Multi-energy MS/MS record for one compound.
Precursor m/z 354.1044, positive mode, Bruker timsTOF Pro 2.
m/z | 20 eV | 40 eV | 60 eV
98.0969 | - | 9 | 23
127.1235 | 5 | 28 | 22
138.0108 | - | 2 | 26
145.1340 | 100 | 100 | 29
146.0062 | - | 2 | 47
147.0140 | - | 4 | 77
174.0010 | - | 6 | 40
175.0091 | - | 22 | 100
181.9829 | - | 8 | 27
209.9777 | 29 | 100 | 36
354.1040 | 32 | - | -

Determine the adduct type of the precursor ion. [M+H]+. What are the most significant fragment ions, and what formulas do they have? 209.9777 C9H5ClNOS+, 181.9829 C8H5ClNS+, 174.0010 C9H4NOS+, 147.0140 C8H5NS+, 146.0062 C8H4NS+, 145.1340 C7H17N2O+, 127.1235 C7H15N2+, 98.0969 C6H12N+. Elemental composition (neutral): C16H20ClN3O2S. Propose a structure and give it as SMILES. CC(O)CN1CCN(C(=O)c2c[nH]cc2-c2ccc(Cl)s2)CC1.
